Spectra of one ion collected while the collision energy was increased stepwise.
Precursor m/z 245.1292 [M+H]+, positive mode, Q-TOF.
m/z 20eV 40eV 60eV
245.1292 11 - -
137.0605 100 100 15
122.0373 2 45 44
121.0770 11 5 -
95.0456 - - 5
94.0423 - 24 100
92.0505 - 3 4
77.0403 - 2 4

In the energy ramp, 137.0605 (C8H9O2+) starts as the base peak and 94.0423 (C6H6O+) ends as it.
Q: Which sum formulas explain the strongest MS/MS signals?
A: 137.0605 C8H9O2+, 122.0373 C7H6O2+, 121.0770 C7H9N2+, 94.0423 C6H6O+
Q: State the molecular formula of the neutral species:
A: C14H16N2O2
Q: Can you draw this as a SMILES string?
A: c1c(CNc2ccc(C)cn2)ccc(OC)c1O
